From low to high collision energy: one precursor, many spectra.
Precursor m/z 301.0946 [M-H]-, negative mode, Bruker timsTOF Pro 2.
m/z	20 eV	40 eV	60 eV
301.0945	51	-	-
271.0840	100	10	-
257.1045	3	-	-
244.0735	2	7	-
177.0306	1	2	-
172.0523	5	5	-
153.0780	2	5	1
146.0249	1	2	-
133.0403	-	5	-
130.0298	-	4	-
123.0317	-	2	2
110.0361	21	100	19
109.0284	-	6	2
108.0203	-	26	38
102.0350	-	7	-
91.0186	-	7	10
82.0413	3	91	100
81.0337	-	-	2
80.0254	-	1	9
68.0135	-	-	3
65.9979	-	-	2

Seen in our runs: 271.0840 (C13H11N4O3-) tops the low-energy scan, 82.0413 (C3H4N3-) tops the high-energy scan.
1. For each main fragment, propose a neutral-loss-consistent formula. 271.0840 C13H11N4O3-, 110.0361 C4H4N3O-, 108.0203 C4H2N3O-, 91.0186 C6H3O-, 82.0413 C3H4N3-
2. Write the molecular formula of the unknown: C14H14N4O4
3. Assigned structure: O=C(c1cccc2c1OCO2)N1CCOCC1c1nc[nH]n1
